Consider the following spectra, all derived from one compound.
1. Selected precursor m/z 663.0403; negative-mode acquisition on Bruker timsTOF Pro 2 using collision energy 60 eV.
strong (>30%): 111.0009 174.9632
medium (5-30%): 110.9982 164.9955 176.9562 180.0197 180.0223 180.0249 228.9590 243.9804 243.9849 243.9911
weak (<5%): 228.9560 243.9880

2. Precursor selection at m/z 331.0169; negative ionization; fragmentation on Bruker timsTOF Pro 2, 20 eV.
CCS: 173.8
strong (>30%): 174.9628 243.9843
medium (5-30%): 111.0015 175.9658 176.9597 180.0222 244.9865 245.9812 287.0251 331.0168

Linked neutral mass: 332.0238 from 663.0403 as [2M-H]-; 332.0242 from 331.0169 as [M-H]-
Question: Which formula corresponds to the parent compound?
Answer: C12H13ClN2O5S
Question: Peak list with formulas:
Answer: from the [2M-H]- precursor, 174.9632 C6H4ClO2S-, 111.0009 C6H4Cl-
Question: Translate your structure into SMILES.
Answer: CC1C(=O)N(C)CN1S(=O)(=O)c1ccc(C(=O)O)cc1Cl
